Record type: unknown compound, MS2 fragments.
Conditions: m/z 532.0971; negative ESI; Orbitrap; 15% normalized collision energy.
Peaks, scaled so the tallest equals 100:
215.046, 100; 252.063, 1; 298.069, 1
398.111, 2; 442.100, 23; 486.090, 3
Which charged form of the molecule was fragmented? [M+HCOO]-. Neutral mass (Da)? 487.0991. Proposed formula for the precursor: C24H17F3N3O8-. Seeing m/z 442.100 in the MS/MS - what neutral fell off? C2H2O4. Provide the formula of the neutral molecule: C23H16F3N3O6. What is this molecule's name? Fulacimstat. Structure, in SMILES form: c1c(-n2cc(C(=O)O)c(=O)n(C3CCc4c3cccc4C(F)(F)F)c2=O)ccc2c1oc(=O)n2C.
